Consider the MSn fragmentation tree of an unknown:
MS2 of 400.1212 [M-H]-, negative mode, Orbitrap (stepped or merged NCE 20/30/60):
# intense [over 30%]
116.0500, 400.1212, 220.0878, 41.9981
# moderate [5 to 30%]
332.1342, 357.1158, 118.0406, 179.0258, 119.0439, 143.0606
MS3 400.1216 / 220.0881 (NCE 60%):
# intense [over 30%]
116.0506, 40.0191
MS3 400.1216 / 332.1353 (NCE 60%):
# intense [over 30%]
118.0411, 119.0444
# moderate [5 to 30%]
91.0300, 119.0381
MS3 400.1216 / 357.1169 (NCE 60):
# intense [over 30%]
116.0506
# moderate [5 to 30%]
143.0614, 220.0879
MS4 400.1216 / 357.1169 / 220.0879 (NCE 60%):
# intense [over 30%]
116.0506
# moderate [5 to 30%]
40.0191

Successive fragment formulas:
C22H15FN5O2-, minus C8H5FN2O2 gives C14H10N3-
C22H15FN5O2-, minus CHNO gives C21H14FN4O-, minus C7H4FNO gives C14H10N3-
formula: C22H16FN5O2
smiles: c1ccccc1-n1cc(C(=O)Nc2ccc(F)c(C(N)=O)c2)c(-c2ccncc2)n1
